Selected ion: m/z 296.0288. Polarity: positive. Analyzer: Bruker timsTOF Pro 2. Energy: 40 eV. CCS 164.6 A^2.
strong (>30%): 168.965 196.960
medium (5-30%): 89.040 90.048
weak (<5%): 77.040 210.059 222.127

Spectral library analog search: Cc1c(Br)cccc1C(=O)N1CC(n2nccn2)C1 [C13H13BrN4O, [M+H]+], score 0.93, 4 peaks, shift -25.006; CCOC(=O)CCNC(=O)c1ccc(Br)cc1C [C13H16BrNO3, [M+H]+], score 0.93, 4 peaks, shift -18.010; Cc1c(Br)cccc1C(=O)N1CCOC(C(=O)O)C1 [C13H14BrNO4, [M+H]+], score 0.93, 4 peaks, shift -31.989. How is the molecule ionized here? [M+H-NH3]+. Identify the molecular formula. C13H17BrN2O2. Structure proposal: Cc1c(Br)cccc1C(=O)NCC(C)(C)C(N)=O.
